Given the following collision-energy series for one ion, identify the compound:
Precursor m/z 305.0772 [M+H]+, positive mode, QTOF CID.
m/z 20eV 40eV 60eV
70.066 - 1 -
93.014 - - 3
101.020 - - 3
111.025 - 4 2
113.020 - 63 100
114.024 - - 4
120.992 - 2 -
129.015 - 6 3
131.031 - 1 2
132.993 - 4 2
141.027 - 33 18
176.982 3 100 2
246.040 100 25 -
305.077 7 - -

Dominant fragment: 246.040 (C10H10F2NO2S+) at low energy, 113.020 (C6H3F2+) at high energy.
1. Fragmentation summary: 246.040 C10H10F2NO2S+, 176.982 C6H3F2O2S+, 113.020 C6H3F2+
2. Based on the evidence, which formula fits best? C12H14F2N2O3S
3. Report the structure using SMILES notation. CNC(=O)C1CCCN1S(=O)(=O)c1cccc(F)c1F
